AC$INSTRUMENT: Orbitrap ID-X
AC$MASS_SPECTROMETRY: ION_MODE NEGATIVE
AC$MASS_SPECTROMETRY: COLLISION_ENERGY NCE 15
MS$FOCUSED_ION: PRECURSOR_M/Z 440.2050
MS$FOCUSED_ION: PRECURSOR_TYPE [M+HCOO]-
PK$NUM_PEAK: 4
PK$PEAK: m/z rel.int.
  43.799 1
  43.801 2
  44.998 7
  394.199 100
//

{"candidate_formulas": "C20H25N7O2 (-0.4 ppm), C12H29N9O4S (+1.2 ppm), C18H34ClNO6 (-1.7 ppm), C17H31F2N3O3S (+3.5 ppm), C25H30FNS (-3.8 ppm); 30 CHNOPSFCl formulas within 5 ppm", "formula": "C20H25N7O2", "fragments": "394.199 C20H24N7O2-", "smiles": "N1(c2cc(C)nn2C)CCCC(NC(=O)c2cnc3c(cnn3C(C)C)c2)C1=O"}
